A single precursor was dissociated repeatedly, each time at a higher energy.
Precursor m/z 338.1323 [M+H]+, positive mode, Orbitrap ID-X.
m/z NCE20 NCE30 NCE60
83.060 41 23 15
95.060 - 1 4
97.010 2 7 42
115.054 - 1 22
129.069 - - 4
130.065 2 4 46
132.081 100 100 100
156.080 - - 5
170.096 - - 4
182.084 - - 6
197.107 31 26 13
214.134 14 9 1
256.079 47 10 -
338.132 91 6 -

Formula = C19H19N3OS
Smiles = Cn1cc(C2CN(C(=O)Cc3cccs3)Cc3ccccc32)cn1
